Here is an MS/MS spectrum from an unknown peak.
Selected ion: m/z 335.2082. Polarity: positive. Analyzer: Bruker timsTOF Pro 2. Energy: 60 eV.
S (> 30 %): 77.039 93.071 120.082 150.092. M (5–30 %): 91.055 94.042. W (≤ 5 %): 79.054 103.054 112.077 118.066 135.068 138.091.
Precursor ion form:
[M+H]+
Mass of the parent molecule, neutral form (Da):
334.2005
Fragment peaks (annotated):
150.092 C9H12NO+, 120.082 C8H10N+, 118.066 C8H8N+, 91.055 C7H7+
Annotation, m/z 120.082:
C8H10N+
Neutral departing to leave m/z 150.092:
C8H15N3O2
Molecular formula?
C17H26N4O3
Assigned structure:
CCN1CC(NC(=O)N(C)Cc2ncc(C)c(OC)c2C)CC1=O
